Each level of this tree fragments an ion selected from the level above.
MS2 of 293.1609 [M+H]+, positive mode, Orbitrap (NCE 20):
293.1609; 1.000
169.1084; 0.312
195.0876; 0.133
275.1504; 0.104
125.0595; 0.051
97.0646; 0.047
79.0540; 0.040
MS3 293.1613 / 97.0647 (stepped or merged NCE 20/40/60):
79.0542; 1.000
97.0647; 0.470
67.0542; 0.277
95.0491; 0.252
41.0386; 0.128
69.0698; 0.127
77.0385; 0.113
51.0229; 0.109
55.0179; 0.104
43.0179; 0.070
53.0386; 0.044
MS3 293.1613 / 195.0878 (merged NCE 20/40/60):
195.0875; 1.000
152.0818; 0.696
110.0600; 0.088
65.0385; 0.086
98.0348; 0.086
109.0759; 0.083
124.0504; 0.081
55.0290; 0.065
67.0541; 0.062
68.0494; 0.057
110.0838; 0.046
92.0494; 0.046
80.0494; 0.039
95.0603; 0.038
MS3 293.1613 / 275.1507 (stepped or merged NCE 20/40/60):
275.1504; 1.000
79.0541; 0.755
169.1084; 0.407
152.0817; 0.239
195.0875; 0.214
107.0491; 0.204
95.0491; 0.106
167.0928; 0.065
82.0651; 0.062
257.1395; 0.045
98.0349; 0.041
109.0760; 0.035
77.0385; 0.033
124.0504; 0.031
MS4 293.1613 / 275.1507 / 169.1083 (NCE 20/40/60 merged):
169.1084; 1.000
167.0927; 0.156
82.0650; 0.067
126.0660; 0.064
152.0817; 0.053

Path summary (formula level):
C14H21N4O3+, minus C8H12N4O2 gives C6H9O+
C14H21N4O3+, minus C6H10O gives C8H11N4O2+
C14H21N4O3+, minus H2O gives C14H19N4O2+, minus C7H6O gives C7H13N4O+
Formula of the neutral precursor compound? C14H20N4O3. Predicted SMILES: O=C(C1CC2CCC1O2)N1CCC(c2n[nH]c(=O)[nH]2)CC1.
